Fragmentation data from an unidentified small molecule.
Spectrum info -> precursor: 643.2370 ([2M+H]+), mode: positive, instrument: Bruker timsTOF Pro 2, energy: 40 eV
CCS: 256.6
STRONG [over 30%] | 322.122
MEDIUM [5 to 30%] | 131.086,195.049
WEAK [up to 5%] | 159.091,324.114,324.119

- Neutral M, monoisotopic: 321.1147
- What's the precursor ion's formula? C30H39N6O6S2+
- Assign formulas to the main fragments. 322.122 C15H20N3O3S+; 131.086 C10H11+
- Composition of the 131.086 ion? C10H11+
- Top-ranked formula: C15H19N3O3S
- Double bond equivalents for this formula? 8
- Predicted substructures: sulfonamide, benzene ring
- Write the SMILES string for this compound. CC(C)c1nnc(NS(=O)(=O)c2ccc3c(c2)CCCC3)o1
- Structure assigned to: N-[5-(propan-2-yl)-1,3,4-oxadiazol-2-yl]-5,6,7,8-tetrahydronaphthalene-2-sulfonamide
